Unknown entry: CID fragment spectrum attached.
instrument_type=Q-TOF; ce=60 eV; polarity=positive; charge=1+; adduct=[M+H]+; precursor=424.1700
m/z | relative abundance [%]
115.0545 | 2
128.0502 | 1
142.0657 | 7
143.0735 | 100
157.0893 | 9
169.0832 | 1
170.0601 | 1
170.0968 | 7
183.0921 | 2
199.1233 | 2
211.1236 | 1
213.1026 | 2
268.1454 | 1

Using [M+H]+, the arithmetic 424.1700 - 1.0073 gives 423.1627 Da for M.
Candidates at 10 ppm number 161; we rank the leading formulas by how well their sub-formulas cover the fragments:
C18H20F3N7O2 -0.8 ppm, 100%
C16H25N9OS2 +0.9 ppm, 100%
C21H19F2N7O +1.9 ppm, 100%
C23H25N3O3S +2.5 ppm, 100%
Product-ion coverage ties C23H25N3O3S with C18H20F3N7O2; formula assigned as C23H25N3O3S (+2.5 ppm, RDBE 13).
Peak-by-peak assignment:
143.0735 C10H9N+, loss of C13H17N2O3S
142.0657 C10H8N+, loss of C13H18N2O3S
The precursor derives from 2-methyl-4-[4-(4-methylbenzenesulfonyl)-1,4-diazepane-1-carbonyl]quinoline (C23H25N3O3S), SMILES Cc1ccc(S(=O)(=O)N2CCCN(C(=O)c3cc(C)nc4ccccc34)CC2)cc1.
